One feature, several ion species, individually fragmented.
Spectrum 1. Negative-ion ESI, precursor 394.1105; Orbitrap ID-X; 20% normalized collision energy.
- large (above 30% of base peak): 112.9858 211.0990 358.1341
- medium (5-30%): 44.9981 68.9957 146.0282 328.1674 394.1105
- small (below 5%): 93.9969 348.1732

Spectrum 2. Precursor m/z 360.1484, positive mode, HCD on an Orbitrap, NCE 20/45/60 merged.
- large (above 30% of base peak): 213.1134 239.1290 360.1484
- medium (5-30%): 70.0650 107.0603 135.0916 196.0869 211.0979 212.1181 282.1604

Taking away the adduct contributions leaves 359.1411 from 394.1105 as [M+Cl]-, 359.1411 from 360.1484 as [M+H]+.
FORMULA: C17H21N5O2S
FRAGMENTS: from the [M+Cl]- precursor, 358.1341 C17H20N5O2S-, 211.0990 C12H11N4-, 146.0282 C5H8NO2S-, 93.9969 CH4NO2S-
SMILES: CS(=O)(=O)NC1CC(Nc2nc(-c3cccnc3)nc3c2CCC3)C1
